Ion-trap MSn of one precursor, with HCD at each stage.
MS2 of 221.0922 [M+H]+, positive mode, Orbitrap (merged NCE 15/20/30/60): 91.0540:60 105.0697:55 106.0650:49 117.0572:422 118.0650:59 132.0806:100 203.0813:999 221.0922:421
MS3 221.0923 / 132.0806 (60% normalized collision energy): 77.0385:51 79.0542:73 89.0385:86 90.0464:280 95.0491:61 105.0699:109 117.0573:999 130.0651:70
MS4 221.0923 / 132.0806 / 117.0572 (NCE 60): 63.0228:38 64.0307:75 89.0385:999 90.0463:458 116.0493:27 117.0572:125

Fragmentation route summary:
C11H13N2O3+, minus C2H3NO3 gives C9H10N+, minus CH3 gives C8H7N+
1. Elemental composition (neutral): C11H12N2O3
2. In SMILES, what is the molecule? Cc1c(C(=O)O)cccc1N1CCNC1=O
